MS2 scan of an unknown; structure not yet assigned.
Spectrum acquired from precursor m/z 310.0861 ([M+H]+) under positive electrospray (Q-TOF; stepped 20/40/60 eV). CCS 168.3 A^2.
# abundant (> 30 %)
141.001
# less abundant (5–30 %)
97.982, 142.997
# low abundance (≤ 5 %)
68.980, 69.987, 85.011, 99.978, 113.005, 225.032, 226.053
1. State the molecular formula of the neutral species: C13H15N3O4S
2. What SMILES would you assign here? COc1csc(C(=O)N2CCOCC2c2nnc(C)o2)c1
3. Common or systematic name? 4-(4-methoxythiophene-2-carbonyl)-3-(5-methyl-1,3,4-oxadiazol-2-yl)morpholine
